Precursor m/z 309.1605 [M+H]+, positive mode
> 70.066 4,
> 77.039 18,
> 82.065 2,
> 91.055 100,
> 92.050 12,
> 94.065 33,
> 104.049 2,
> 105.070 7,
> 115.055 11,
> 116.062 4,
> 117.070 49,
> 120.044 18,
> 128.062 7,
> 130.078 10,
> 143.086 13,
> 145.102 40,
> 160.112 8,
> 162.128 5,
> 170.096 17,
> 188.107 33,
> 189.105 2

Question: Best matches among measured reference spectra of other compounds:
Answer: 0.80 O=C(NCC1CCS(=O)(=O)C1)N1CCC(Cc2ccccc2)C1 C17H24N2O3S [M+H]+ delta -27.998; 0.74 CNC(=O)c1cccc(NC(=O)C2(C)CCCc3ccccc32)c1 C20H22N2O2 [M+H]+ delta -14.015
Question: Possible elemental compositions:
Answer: C16H21FN2O3 (-1.3 ppm), C19H20N2O2 (+2.4 ppm), C14H21ClN6 (+5.2 ppm); 25 CHNOPSFCl formulas within 10 ppm
Question: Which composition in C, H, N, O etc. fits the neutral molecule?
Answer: C19H20N2O2
Question: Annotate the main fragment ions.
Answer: 145.102 C11H13+, 117.070 C9H9+, 91.055 C7H7+
Question: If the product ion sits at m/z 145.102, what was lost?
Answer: C8H8N2O2
Question: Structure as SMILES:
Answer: O=C(Nc1ccccc1)C(=O)N1CCCCC1c1ccccc1
Question: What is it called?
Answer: 2-oxo-N-phenyl-2-(2-phenylpiperidin-1-yl)acetamide
Question: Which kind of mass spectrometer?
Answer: Bruker timsTOF Pro 2
Question: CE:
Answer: 40 eV
Question: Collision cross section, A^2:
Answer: 171.2
